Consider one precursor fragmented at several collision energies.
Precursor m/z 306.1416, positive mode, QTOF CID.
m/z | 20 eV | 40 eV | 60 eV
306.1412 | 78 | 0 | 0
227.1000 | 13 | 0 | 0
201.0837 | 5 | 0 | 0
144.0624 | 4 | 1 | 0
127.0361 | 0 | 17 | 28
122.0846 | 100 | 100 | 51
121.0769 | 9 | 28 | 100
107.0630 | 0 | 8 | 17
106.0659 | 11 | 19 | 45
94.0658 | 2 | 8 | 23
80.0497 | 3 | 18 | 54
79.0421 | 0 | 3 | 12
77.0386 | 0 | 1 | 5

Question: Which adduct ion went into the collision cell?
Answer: [M+H]+
Question: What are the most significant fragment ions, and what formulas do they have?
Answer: 227.1000 C11H13F2N2O+, 127.0361 C7H5F2+, 80.0497 C5H6N+, 79.0421 C5H5N+
Question: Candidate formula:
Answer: C16H17F2N3O
Question: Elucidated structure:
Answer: C(C)(NCC(=O)NCc1cc(F)cc(F)c1)c1ccncc1
